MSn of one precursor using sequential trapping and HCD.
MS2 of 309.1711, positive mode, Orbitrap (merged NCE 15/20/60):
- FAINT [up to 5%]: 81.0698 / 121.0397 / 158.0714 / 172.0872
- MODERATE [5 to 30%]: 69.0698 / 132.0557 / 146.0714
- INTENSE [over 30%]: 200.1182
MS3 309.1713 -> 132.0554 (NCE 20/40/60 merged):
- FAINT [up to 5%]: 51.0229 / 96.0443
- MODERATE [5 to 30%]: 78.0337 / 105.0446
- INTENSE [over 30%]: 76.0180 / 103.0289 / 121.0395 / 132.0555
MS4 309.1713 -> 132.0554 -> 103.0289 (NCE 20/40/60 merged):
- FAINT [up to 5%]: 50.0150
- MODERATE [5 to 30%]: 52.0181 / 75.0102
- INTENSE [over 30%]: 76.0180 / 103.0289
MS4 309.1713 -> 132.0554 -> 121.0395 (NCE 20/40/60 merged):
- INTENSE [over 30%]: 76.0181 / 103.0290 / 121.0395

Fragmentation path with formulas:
C18H21N4O+ -(C11H15NO)-> C7H6N3+ -(CH3N)-> C6H3N2+
ADDUCT: [M+H]+
FORMULA: C18H20N4O
SMILES: Cc1cccnc1OCC1CCN(c2cccc(C#N)n2)CC1
